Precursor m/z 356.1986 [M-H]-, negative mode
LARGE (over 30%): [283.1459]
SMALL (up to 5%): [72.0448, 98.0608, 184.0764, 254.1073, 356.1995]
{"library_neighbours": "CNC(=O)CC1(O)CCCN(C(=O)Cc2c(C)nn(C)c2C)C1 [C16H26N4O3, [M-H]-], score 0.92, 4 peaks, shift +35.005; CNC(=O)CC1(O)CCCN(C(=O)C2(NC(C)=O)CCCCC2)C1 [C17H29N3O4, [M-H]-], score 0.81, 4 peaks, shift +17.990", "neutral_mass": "357.2052", "candidate_formulas": "C13H27N9OS (-0.1 ppm), C20H27N3O3 (+1.8 ppm), C15H28ClN7O (+4.2 ppm), C15H33FNO5P (-6.1 ppm); 41 CHNOPSFCl formulas within 10 ppm", "formula": "C20H27N3O3", "fragments": "283.1459 C17H19N2O2-", "smiles": "CCn1cc(CC(=O)N2CCCC(O)(CC(=O)NC)C2)c2ccccc21", "instrument": "Bruker timsTOF Pro 2", "collision_energy": "20 eV", "ccs": "185.3"}
